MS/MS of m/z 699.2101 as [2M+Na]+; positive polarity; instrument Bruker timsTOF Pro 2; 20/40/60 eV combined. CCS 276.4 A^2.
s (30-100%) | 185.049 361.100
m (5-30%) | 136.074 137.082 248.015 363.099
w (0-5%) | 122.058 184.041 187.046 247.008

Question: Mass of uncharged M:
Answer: 338.1100
Question: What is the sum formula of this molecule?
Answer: C16H19FN2O3S
Question: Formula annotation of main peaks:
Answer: 248.015 C10H8FNNaO2S+, 136.074 C6H11NNaO+
Question: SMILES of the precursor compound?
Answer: O=C(NCCC)C(C)S(=O)Cc1coc(-c2cccc(F)c2)n1
